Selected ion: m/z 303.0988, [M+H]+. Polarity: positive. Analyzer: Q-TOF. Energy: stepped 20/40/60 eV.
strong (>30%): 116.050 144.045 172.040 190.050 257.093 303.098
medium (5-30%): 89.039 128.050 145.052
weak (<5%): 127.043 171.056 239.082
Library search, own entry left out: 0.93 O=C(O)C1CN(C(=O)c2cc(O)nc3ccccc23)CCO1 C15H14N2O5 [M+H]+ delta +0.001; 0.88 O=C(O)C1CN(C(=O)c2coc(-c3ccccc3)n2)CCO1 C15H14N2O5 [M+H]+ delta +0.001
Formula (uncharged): C15H14N2O5
What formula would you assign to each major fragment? 257.093 C14H13N2O3+; 172.040 C10H6NO2+; 145.052 C9H7NO+; 144.045 C9H6NO+; 116.050 C8H6N+
2D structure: O=C(NC1CCOC1C(=O)O)c1cc(O)nc2ccccc12
